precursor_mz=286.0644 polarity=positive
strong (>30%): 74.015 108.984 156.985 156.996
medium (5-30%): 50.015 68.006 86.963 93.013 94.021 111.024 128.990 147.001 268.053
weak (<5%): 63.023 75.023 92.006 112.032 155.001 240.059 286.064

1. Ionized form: [M+H]+
2. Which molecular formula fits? C13H13ClFNO3
3. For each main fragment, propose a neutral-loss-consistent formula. 156.985 C7H3ClFO+; 108.984 C6H2Cl+; 74.015 C6H2+
4. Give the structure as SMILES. O=C(O)C1CCCN(C(=O)c2c(F)cccc2Cl)C1
5. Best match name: 1-(2-chloro-6-fluorobenzoyl)piperidine-3-carboxylic acid
6. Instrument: Orbitrap ID-X, MSn scans merged into one pseudo-MS2
7. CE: NCE 20/30/40/60 merged
